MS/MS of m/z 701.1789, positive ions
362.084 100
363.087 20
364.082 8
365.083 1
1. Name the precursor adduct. [2M+Na]+
2. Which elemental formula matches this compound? C16H18FNO4S
3. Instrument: Bruker timsTOF Pro 2
4. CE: 20/40/60 eV combined
5. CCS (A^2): 243.8
